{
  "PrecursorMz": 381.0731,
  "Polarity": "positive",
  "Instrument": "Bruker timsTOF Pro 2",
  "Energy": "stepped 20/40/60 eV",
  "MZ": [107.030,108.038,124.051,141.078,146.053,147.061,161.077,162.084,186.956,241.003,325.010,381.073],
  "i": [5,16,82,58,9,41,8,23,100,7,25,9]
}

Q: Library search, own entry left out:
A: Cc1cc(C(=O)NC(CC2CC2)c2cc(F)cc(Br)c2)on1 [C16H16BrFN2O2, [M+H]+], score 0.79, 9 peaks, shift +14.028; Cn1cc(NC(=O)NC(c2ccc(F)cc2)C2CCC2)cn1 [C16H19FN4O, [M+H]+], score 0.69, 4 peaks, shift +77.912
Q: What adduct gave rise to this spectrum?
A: [M+H]+
Q: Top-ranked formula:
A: C16H18BrFN4O
Q: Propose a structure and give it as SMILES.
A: Cc1c(C(=O)NC(CC2CC2)c2cc(F)cc(Br)c2)nnn1C
